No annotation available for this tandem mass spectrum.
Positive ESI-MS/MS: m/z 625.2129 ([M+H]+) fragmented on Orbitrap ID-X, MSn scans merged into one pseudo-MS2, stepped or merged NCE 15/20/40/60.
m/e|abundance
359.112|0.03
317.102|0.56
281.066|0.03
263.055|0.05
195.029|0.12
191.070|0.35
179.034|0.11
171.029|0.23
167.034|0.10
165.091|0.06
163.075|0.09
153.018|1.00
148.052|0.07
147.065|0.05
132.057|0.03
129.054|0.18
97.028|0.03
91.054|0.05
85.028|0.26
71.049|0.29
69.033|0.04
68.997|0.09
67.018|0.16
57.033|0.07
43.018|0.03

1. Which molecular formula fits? C29H36O15
2. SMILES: COc1ccc(C=CC(=O)c2c(O)cc(OC3OC(COC4OC(C)C(O)C(O)C4O)C(O)C(O)C3O)cc2OC)cc1O
3. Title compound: Hesperidin methylchalcone
